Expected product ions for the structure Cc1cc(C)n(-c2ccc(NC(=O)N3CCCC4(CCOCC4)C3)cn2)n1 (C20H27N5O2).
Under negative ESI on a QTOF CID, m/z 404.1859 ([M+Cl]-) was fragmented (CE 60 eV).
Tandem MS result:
119.0228/6% 152.1078/6%
185.0847/11% 187.0991/9%
197.0592/9% 213.0781/100%
368.2162/5%
CCS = 291.4
